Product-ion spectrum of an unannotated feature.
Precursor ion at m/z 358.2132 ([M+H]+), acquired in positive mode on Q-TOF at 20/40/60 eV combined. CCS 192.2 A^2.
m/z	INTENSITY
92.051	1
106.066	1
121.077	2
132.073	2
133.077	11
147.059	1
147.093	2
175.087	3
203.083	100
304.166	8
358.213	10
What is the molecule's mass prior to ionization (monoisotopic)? 357.2052. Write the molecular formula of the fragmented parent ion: C20H28N3O3+. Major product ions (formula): 304.166 C16H22N3O3+, 203.083 C11H11N2O2+, 175.087 C10H11N2O+, 133.077 C8H9N2+. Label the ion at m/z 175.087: C10H11N2O+. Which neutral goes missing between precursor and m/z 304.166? C4H6. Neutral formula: C20H27N3O3. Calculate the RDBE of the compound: 9. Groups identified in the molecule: amide; lactam; aniline nitrogen; benzene ring; piperidine. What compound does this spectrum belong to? 8-[3-(cyclopropylmethoxy)piperidine-1-carbonyl]-5-methyl-2,3,4,5-tetrahydro-1H-1,5-benzodiazepin-2-one. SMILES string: CN1CCC(=O)Nc2cc(C(=O)N3CCCC(OCC4CC4)C3)ccc21.
